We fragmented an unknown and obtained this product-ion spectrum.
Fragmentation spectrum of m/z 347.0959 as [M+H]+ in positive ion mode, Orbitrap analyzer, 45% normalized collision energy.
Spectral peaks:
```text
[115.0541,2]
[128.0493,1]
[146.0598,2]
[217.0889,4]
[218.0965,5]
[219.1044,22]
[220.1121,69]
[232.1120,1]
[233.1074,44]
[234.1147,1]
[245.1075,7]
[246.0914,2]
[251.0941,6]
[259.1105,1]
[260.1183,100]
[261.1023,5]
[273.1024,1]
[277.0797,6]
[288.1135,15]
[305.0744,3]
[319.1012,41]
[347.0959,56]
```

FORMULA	C19H14N4OS
SMILES	c1cccc2c(C(=O)Nc3nncs3)cc(-c3ccccc3C)nc12
